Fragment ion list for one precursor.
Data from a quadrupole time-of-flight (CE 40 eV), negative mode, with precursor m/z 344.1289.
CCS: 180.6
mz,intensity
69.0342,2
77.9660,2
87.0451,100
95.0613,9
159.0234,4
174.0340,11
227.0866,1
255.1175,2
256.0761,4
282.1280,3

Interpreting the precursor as [M-H]- gives M = 344.1289 + 1.0073, i.e. 345.1362 Da.
Of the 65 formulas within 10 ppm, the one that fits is C14H23N3O5S (+1.0 ppm, RDBE 5).
Which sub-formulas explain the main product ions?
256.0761 C10H14N3O3S-, loss of C4H8O2
174.0340 C5H8N3O2S-, loss of C9H14O3
159.0234 C5H7N2O2S-, loss of C9H15NO3
95.0613 C5H7N2-, loss of C9H15NO5S
87.0451 C4H7O2-, loss of C10H15N3O3S
Here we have 2-{1-[(1-ethyl-1H-pyrazol-4-yl)sulfonyl]-4-hydroxypiperidin-4-yl}-2-methylpropanoic acid, C14H23N3O5S, whose SMILES is CCn1cc(S(=O)(=O)N2CCC(O)(C(C)(C)C(=O)O)CC2)cn1.
